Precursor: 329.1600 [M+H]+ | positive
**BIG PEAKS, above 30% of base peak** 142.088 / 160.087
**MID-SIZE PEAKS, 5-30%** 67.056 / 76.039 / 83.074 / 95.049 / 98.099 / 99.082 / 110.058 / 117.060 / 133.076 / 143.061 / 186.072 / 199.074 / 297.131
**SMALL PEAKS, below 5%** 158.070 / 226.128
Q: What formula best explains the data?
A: C17H20N4O3
Q: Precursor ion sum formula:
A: C17H21N4O3+
Q: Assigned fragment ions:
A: 160.087 C9H10N3+; 142.088 C7H12NO2+; 99.082 C6H11O+; 95.049 C6H7O+; 76.039 C2H6NO2+
Q: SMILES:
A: COC(=O)NC1(C(=O)Nc2ccc(-c3cc[nH]n3)cc2)CCCC1
Q: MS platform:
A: Bruker timsTOF Pro 2
Q: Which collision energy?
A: 40 eV
Q: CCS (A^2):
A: 190.9
